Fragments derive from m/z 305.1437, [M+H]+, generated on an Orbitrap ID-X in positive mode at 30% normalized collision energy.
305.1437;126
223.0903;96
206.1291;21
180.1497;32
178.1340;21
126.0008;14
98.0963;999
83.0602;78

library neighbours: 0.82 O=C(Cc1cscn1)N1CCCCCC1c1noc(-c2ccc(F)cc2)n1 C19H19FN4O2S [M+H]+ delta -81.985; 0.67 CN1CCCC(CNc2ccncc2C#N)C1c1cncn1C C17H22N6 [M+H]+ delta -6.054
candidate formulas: C15H20N4OS (+2.1 ppm), C14H22ClFN2O2 (+3.4 ppm), C13H22FN2O3P (+4.0 ppm); 15 CHNOPSFCl formulas within 5 ppm
formula: C15H20N4OS
fragments: 223.0903 C11H15N2OS+, 98.0963 C6H12N+, 83.0602 C4H7N2+
groups: urea; piperidine; thiophene; imidazole
smiles: Cc1nccn1CC1CCN(C(=O)Nc2cccs2)CC1
